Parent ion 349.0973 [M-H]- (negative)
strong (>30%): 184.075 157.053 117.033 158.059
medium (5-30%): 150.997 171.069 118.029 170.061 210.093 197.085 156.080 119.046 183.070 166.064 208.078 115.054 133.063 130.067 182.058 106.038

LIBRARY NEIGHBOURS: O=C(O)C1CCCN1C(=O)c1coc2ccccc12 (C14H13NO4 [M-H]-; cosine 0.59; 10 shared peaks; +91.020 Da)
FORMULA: C17H19ClN2O4
SMILES: C(=O)(O)C1CCC(C(=O)NC)CN1Cc1c(Cl)oc2ccccc12
NAME: (2S,5S)-1-[(2-chloro-1-benzofuran-3-yl)methyl]-5-(methylcarbamoyl)piperidine-2-carboxylic acid
INSTRUMENT: Bruker timsTOF Pro 2
COLLISION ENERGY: 60 eV
CCS: 200.7
